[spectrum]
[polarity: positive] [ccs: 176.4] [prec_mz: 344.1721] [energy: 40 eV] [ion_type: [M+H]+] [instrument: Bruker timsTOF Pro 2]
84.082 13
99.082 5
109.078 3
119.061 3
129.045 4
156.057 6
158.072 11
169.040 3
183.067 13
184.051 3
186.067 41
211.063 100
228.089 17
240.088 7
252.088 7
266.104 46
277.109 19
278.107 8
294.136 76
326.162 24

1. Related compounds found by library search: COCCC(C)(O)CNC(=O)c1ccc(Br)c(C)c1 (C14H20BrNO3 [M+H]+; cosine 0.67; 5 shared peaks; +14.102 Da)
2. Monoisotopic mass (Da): 343.1644
3. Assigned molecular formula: C17H21N5O3
4. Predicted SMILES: COCCC(C)(O)CNc1nc2c(cnn2-c2ccccc2)c(=O)[nH]1
